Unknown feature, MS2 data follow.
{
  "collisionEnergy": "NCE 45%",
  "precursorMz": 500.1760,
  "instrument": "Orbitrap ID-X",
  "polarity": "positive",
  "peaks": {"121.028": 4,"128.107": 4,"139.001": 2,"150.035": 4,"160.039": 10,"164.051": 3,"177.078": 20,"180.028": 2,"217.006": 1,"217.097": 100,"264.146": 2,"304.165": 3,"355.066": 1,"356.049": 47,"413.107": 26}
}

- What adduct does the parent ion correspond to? [M+H]+
- Which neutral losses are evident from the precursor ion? C4H9NO (morpholine) to 413.107
- Top-ranked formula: C24H26FN5O4S
- What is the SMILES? O=C(NCCCN1CCOCC1)c1ccc(OCc2nnc(C(=O)Nc3ccccc3F)s2)cc1
- Compound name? N-(2-FLUOROPHENYL)-5-[(4-{[3-(MORPHOLIN-4-YL)PROPYL]CARBAMOYL}PHENOXY)METHYL]-1,3,4-THIADIAZOLE-2-CARBOXAMIDE
